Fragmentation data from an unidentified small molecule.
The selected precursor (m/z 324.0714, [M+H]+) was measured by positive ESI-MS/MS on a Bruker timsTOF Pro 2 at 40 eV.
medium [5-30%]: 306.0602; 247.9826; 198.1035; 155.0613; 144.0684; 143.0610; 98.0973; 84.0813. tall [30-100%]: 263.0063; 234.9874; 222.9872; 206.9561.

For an [M+H]+ ion, the uncharged species has mass 324.0714 - 1.0073 = 323.0641 Da.
Elemental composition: C14H18BrN3O, +2.5 ppm, RDBE 7.
Interpreting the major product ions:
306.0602 C14H17BrN3+, loss of water (H2O)
234.9874 C10H8BrN2+, loss of C4H11NO
222.9872 C9H8BrN2+, loss of C5H11NO
206.9561 C8H4BrN2+, loss of C6H15NO
198.1035 C12H12N3+, loss of C2H7BrO
155.0613 C10H7N2+, loss of C4H12BrNO
144.0684 C9H8N2+, loss of C5H11BrNO
143.0610 C9H7N2+, loss of C5H12BrNO
98.0973 C6H12N+, loss of C8H7BrN2O
Substructures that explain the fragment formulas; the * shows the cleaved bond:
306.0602 *C(C)CN1CCN(c2ccc(C#N)cc2Br)CC1
198.1035 *CN1CCN(c2ccc(C#N)cc2*)CC1
Pretty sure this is 3-bromo-4-{4-[(2R)-2-hydroxypropyl]piperazin-1-yl}benzonitrile, C14H18BrN3O, SMILES CC(O)CN1CCN(c2ccc(C#N)cc2Br)CC1.
